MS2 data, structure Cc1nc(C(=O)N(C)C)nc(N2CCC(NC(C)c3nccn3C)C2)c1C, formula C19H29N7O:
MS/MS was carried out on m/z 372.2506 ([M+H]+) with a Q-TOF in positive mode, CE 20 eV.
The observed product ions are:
strong (>30%): 264.1825 [C13H22N5O+] 290.1980 [C15H24N5O+] 372.2510 [C19H30N7O+]
medium (5-30%): 109.0771 [C6H9N2+]
CCS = 189.4
